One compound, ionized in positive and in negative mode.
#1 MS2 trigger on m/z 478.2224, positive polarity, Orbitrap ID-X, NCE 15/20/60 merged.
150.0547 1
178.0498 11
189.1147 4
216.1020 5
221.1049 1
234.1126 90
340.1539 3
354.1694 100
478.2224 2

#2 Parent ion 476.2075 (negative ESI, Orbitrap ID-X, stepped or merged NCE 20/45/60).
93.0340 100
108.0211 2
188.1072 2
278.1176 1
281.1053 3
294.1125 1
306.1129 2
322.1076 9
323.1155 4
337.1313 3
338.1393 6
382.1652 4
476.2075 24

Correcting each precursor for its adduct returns 477.2151 from 478.2224 as [M+H]+, 477.2148 from 476.2075 as [M-H]-.
Which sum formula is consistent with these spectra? C28H31NO6
Identify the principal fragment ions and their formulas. from the [M-H]- precursor, 382.1652 C22H24NO5-, 338.1393 C20H20NO4-, 323.1155 C19H17NO4-, 322.1076 C19H16NO4-, 93.0340 C6H5O-
Connectivity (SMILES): COc1ccc(C2C(C(=O)OCCOc3ccccc3)=C(C)NC3=C2C(=O)CC(C)(C)C3)cc1O
